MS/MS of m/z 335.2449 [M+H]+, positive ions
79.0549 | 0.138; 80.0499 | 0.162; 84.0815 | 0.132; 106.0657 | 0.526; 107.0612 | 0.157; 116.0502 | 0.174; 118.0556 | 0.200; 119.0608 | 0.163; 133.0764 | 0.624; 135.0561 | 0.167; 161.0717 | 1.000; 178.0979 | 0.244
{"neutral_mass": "334.2369", "formula": "C18H30N4O2", "diagnostic_ions": "84.0815 = tetrahydropyridinium (piperidine type)", "smiles": "N(C)(C)C(=O)c1cn[nH]c1C1CCCCN1CC1CC(OCC)C1", "instrument": "Bruker timsTOF Pro 2", "collision_energy": "60 eV", "ccs": "182.1"}
